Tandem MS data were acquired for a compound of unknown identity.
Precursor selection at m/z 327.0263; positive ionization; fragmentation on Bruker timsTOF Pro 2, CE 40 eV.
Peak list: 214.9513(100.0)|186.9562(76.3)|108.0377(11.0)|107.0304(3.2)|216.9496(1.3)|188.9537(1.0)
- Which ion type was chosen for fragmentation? [M+H]+
- Write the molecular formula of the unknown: C12H12BrFN4O
- Candidate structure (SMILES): Cc1c(Br)cc(F)cc1C(=O)NCc1cn(C)nn1
- Identified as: 3-bromo-5-fluoro-2-methyl-N-[(1-methyl-1H-1,2,3-triazol-4-yl)methyl]benzamide
